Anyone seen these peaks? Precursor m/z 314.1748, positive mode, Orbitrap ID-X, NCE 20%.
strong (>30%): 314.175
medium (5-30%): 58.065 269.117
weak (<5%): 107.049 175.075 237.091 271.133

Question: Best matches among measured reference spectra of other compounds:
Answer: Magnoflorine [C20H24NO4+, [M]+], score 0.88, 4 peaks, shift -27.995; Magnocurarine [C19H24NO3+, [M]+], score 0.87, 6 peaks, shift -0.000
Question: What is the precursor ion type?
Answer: [M]+
Question: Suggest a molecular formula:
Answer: C19H24NO3+
Question: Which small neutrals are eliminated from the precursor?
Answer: C2H7N (dimethylamine or ethylamine) to 269.117
Question: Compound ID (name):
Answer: Lotusine
Question: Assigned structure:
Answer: COc1cc2c(cc1O)CC[N+](C)(C)C2Cc1ccc(O)cc1
Question: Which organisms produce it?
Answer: Nelumbo nucifera, Magnolia officinalis
